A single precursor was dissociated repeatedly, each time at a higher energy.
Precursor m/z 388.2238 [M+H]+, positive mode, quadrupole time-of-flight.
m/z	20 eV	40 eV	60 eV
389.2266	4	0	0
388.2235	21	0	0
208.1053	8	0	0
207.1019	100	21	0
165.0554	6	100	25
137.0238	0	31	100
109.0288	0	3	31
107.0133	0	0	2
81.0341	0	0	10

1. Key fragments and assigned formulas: 207.1019 C12H15O3+; 165.0554 C9H9O3+; 109.0288 C6H5O2+
2. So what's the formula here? C21H29N3O4
3. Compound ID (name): 4-(3-ethoxy-4-propoxybenzoyl)-2-[(4-methyl-1H-pyrazol-1-yl)methyl]morpholine
4. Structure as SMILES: CCCOc1ccc(C(=O)N2CCOC(Cn3cc(C)cn3)C2)cc1OCC
